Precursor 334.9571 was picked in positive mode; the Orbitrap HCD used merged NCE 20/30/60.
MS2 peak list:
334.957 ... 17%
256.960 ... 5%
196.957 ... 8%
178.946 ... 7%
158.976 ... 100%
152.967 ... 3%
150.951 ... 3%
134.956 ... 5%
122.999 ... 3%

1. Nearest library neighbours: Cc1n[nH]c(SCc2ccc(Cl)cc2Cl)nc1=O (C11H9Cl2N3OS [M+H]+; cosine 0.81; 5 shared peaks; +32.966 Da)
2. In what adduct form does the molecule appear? [M+H]+
3. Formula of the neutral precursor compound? C12H9Cl3N2OS
4. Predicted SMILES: O=C(CCl)N=c1sccn1Cc1ccc(Cl)cc1Cl
